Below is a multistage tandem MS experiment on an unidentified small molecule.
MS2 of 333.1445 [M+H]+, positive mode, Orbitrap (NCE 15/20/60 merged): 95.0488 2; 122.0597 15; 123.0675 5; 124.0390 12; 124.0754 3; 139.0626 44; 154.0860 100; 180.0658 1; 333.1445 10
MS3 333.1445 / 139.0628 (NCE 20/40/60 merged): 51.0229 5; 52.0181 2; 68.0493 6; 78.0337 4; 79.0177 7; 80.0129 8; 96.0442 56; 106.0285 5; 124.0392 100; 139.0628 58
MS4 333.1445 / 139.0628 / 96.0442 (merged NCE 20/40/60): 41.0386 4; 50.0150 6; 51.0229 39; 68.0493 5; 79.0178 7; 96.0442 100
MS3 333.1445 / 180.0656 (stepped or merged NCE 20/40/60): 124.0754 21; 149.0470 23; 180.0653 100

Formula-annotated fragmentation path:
C17H21N2O5+, minus C10H12NO3 gives C7H9NO2+, minus C2H3O gives C5H6NO+
C17H21N2O5+, minus C8H11NO2 gives C9H10NO3+
Formula	C17H20N2O5
Class	Benzenoids > Benzene and substituted derivatives
Name	1,3-bis(2,4-dimethoxyphenyl)urea
Smiles	COc1ccc(NC(=O)Nc2ccc(OC)cc2OC)c(OC)c1
